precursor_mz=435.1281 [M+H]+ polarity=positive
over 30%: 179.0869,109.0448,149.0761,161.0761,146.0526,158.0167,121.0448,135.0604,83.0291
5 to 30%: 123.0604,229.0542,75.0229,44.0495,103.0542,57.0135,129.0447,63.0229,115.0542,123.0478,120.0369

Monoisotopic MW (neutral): 434.1209
Give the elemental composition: C22H21ClF2N2O3
Peaks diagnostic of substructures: 109.0448 = fluorobenzyl
Structural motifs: amide, lactam, benzene ring, aryl fluoride, aryl chloride
Candidate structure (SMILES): O=C1C(NC(=O)C2(c3ccc(F)cc3)CCOCC2)CCN1c1ccc(Cl)c(F)c1
MS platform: Orbitrap ID-X, MSn scans merged into one pseudo-MS2
Energy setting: stepped or merged NCE 20/30/40/60
